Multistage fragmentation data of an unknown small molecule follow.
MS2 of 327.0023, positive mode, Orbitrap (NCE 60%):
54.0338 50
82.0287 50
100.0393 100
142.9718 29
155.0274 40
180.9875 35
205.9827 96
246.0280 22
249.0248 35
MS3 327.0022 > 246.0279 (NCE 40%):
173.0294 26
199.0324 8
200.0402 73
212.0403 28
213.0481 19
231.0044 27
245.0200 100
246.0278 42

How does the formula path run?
C13H12ClN2O2S2+ -(CH2ClO2)-> C12H10N2S2+
adduct	[M+H]+
formula	C13H11ClN2O2S2
smiles	CSc1ncc(CC(=O)O)c(Sc2ccc(Cl)cc2)n1
